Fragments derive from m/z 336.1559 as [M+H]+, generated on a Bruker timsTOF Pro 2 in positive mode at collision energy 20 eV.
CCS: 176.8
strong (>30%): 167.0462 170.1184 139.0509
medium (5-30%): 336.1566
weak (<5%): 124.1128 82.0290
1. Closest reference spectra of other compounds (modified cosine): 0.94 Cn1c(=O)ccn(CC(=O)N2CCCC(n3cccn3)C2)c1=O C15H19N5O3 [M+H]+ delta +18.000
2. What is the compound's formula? C16H21N3O5
3. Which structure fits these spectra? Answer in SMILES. Cn1c(=O)ccn(CC(=O)N2C(C(=O)O)CC3CCCCC32)c1=O
